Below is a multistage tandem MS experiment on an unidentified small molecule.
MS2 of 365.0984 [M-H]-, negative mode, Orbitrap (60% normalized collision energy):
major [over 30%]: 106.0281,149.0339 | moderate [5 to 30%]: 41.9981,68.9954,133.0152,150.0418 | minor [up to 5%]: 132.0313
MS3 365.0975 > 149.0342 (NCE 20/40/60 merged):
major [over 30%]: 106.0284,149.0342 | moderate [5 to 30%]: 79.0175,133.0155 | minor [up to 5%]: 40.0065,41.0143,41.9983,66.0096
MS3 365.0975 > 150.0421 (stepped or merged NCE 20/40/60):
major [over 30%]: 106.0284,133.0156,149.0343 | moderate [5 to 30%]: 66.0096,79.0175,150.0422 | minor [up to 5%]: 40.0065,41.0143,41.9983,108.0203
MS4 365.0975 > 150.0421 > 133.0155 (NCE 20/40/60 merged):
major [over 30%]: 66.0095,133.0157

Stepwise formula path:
C15H12F3N6O2- -(C10H9F3NO)-> C5H3N5O-
C15H12F3N6O2- -(C10H8F3NO)-> C5H4N5O- -(H3N)-> C5HN4O-
Elemental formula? C15H13F3N6O2
Give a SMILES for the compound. Nc1nc(OCc2ccc(CNC(=O)C(F)(F)F)cc2)c2[nH]cnc2n1
